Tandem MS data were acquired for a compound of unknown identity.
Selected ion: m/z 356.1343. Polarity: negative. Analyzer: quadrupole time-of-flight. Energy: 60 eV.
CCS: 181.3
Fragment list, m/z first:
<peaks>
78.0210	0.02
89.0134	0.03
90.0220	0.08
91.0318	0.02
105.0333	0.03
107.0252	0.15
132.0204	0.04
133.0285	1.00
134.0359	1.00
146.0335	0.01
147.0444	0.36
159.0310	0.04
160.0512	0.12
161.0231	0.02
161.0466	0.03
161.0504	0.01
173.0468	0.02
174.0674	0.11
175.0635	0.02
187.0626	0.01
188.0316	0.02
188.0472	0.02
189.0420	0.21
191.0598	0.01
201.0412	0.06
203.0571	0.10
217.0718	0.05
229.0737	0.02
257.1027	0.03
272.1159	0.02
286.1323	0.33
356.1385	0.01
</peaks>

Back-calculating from [M-H]-, 356.1343 + 1.0073 yields a neutral mass of 357.1416 Da.
Elemental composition C15H18F3N5O2 (+0.9 ppm, RDBE 8), picked from 64 formulas within 10 ppm.
Identify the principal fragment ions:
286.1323 C14H16N5O2-, loss of CHF3
203.0571 C9H7N4O2-, loss of C6H10F3N
201.0412 C9H5N4O2-, loss of C6H12F3N
189.0420 C8H5N4O2-, loss of C7H12F3N
159.0310 C7H3N4O-, loss of C8H14F3NO
134.0359 C6H4N3O-, loss of C9H13F3N2O
132.0204 C6H2N3O-, loss of C9H15F3N2O
Taken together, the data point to CC1CN(CC(F)(F)F)CCN(C(=O)c2ccc3[nH]c(=O)[nH]c3n2)C1 (C15H18F3N5O2).
